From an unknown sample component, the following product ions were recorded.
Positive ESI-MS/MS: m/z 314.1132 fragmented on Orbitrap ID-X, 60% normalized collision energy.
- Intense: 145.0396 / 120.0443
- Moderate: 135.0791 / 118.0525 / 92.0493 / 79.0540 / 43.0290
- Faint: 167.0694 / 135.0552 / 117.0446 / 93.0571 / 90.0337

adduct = [M+H]+
formula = C16H15N3O4
class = Depsides and depsidones
smiles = N(=C(N)N)c1ccc(C(=O)Oc2ccc(CC(=O)O)cc2)cc1
